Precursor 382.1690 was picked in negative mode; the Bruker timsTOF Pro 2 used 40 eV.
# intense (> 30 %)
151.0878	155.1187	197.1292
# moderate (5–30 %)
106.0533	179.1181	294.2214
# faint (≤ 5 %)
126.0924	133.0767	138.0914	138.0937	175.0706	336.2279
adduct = [M-H]-
neutral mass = 383.1758
formula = C20H22FN5O2
rdbe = 12
groups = amide; benzene ring; pyrazole; aryl fluoride
name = rac-1-(4-fluorophenyl)-5-methyl-N-{[(2R,3S)-2-(1H-pyrazol-4-yl)oxan-3-yl]methyl}-1H-pyrazole-4-carboxamide
smiles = Cc1c(C(=O)NCC2CCCOC2c2cn[nH]c2)cnn1-c1ccc(F)cc1
